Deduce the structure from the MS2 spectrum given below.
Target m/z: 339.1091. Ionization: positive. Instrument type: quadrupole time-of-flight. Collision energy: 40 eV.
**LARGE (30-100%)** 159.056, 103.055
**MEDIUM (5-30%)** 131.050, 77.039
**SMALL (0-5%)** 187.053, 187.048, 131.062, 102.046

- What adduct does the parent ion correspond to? [M+H]+
- What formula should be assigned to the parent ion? C17H15N4O4+
- Loss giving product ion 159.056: C8H8N2O3
- Diagnostic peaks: 77.039 = phenyl
- Identify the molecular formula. C17H14N4O4
- Sum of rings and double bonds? 13
- Top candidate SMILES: Cc1c(NC(=O)Cc2n[nH]c(=O)c3ccccc23)cccc1[N+](=O)[O-]
